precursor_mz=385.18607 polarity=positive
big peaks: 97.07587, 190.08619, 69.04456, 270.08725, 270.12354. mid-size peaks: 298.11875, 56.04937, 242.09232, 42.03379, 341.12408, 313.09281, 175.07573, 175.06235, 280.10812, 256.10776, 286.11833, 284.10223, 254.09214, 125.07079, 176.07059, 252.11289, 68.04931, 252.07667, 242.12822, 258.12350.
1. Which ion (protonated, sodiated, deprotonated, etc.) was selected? [M+H]+
2. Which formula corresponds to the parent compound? C20H24N4O4
3. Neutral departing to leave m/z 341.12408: C3H8
4. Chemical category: Organoheterocyclic compounds > Imidazopyrimidines > Purines and purine derivatives
5. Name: Istradefylline
6. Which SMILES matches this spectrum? CCn1c(=O)c2c(nc(C=Cc3ccc(OC)c(OC)c3)n2C)n(CC)c1=O
7. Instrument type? Orbitrap ID-X
8. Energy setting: NCE 60
